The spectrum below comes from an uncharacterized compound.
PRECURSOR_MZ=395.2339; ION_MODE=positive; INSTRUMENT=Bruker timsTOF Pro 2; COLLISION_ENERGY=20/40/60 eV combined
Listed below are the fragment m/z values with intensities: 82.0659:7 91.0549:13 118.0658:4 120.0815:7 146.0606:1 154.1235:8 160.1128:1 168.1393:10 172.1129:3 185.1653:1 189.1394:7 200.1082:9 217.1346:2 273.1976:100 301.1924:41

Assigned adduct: [M+H]+. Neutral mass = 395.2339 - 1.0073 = 394.2266 Da.
Q: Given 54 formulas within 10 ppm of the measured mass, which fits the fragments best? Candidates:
C21H31FN2O4 -0.4 ppm, 99%
C24H30N2O3 +2.5 ppm, 99%
C19H31ClN6O +4.7 ppm, 99%
C18H31N6O2P +5.1 ppm, 99%
Tied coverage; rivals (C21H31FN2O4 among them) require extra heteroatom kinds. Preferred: C24H30N2O3, +2.5 ppm, RDBE 11.
Consistent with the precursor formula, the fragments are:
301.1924 C18H25N2O2+, loss of C6H6O
273.1976 C17H25N2O+, loss of C7H6O2
200.1082 C13H14NO+, loss of C11H17NO2
168.1393 C10H18NO+, loss of C14H13NO2
154.1235 C9H16NO+, loss of C15H15NO2
120.0815 C8H10N+, loss of C16H21NO3
91.0549 C7H7+, loss of C17H24N2O3; benzyl/tropylium
Here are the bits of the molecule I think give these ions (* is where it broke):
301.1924 *C(C(=O)N1CCC(NC(=O)CCCC)CC1)c1ccccc1
200.1082 *C1CCN(C(=O)C(*)c2ccccc2)CC1
168.1393 *CCC(CC*)NC(=O)CCCC
91.0549 *C(*)c1ccccc1
The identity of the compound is CCCCC(=O)NC1CCN(C(=O)C(Oc2ccccc2)c2ccccc2)CC1, formula C24H30N2O3.
A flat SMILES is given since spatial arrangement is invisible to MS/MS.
